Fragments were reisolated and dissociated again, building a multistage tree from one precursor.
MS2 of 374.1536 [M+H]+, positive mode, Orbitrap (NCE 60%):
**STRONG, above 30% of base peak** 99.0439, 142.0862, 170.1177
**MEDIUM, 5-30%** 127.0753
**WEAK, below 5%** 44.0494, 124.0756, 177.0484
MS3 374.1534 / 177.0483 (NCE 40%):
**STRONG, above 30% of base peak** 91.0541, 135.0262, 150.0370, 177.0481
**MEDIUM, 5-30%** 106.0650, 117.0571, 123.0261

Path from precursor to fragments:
C19H24N3O3S+, minus C10H15NO3 gives C9H9N2S+
{"formula": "C19H23N3O3S", "smiles": "CCOC(=O)C1CCCN(CC(=O)Nc2nc(-c3ccccc3)cs2)C1"}
